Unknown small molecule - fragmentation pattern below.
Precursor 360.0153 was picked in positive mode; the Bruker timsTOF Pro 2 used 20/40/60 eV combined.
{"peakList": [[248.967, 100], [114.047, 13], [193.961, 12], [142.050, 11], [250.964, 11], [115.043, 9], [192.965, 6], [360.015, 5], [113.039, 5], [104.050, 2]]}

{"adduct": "[M+H]+", "formula": "C16H11BrFN3O", "smiles": "O=C(Nc1ccccc1F)c1[nH]nc(-c2ccccc2)c1Br"}
